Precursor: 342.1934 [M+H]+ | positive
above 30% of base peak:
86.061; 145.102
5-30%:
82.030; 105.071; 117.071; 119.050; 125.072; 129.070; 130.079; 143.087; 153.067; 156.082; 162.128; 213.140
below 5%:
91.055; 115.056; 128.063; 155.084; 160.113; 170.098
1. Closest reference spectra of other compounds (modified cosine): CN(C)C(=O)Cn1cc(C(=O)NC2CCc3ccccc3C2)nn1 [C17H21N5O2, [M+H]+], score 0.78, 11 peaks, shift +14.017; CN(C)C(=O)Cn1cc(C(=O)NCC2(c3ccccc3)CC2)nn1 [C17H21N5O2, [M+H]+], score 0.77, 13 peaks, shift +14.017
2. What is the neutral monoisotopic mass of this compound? 341.1852
3. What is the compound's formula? C18H23N5O2
4. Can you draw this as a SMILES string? c1(C(=O)N2CCC(c3ccccc3C)C2)cn(CC(=O)N(C)C)nn1
5. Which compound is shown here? N,N-dimethyl-2-{4-[3-(2-methylphenyl)pyrrolidine-1-carbonyl]-1H-1,2,3-triazol-1-yl}acetamide
6. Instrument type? Bruker timsTOF Pro 2
7. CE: 40 eV
8. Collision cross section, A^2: 188.1
